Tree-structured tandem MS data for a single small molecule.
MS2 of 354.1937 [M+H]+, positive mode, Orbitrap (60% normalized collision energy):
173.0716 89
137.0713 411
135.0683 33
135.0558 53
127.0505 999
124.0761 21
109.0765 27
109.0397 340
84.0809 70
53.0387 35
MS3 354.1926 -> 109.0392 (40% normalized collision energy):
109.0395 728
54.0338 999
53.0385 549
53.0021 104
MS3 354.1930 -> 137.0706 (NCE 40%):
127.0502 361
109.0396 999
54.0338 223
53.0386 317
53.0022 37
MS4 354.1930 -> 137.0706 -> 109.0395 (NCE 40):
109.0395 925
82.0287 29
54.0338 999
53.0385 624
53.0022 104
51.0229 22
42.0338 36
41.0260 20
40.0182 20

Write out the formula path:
C19H24N5O2+ -(C14H19N3O)-> C5H5N2O+
C19H24N5O2+ -(C12H15N3O)-> C7H9N2O+ -(C2H4)-> C5H5N2O+
Question: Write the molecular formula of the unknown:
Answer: C19H23N5O2
Question: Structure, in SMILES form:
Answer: CCn1nc(C)cc1C(=O)N1CCC(n2c(=O)[nH]c3ccccc32)CC1
